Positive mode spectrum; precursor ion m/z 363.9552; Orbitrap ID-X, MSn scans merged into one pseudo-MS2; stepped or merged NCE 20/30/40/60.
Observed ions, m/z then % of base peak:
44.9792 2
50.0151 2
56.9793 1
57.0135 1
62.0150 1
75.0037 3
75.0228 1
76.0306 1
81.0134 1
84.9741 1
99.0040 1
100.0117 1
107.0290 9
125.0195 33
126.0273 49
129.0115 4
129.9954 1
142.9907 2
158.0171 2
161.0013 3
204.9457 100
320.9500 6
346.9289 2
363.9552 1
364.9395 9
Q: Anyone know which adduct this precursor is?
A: [M+H]+
Q: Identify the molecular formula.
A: C11H8BrF2N3O2S
Q: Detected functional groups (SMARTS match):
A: amide; benzene ring; aryl fluoride; aryl bromide
Q: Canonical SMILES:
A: NC(=O)c1c(OCc2c(F)cc(Br)cc2F)nsc1N
